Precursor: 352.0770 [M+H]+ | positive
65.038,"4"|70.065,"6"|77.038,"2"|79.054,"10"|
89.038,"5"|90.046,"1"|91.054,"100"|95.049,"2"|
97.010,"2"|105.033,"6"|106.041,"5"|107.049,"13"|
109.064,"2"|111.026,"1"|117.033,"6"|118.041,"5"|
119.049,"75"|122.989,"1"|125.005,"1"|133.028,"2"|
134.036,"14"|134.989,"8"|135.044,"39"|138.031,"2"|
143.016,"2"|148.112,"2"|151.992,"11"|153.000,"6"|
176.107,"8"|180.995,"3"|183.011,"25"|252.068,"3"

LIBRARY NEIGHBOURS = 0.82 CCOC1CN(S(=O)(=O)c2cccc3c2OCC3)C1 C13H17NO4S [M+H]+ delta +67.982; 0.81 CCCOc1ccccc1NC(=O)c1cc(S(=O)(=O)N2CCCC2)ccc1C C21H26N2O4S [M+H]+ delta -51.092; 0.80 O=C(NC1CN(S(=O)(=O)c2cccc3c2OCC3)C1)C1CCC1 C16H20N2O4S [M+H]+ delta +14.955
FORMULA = C15H17N3O3S2
PRECURSOR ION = C15H18N3O3S2+
FRAGMENTS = 183.011 C8H7O3S+, 119.049 C8H7O+, 91.054 C7H7+
NAME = 4-methyl-3-(1-pyrrolidinylsulfonyl)-N-(1,3-thiazol-2-yl)benzamide
SMILES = Cc1ccc(C(=O)Nc2nccs2)cc1S(=O)(=O)N1CCCC1
INSTRUMENT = Orbitrap ID-X
COLLISION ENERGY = NCE 60
